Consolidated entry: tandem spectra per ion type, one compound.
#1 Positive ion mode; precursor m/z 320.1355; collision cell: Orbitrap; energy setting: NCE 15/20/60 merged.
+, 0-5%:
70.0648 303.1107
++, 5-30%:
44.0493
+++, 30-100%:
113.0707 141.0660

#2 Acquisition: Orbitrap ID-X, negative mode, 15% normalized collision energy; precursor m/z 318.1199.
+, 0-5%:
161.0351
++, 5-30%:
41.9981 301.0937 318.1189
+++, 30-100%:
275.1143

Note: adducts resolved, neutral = 319.1282 from 320.1355 as [M+H]+; 319.1272 from 318.1199 as [M-H]-.
formula: C14H17N5O4
fragments: from the [M+H]+ precursor, 141.0660 C6H9N2O2+, 113.0707 C5H9N2O+, 44.0493 C2H6N+
smiles: NC(=O)NC(=O)c1cccc(NC(=O)CN2CCCNC2=O)c1
